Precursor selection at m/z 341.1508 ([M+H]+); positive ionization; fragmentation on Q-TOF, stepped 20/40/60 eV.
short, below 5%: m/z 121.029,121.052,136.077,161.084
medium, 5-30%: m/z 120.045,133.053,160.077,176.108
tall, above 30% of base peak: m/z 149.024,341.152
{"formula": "C19H20N2O4", "groups": "amide; methoxy; aniline nitrogen; benzene ring; pyrrolidine", "smiles": "COc1ccccc1N1CCC(NC(=O)c2cccc3c2OCO3)C1"}
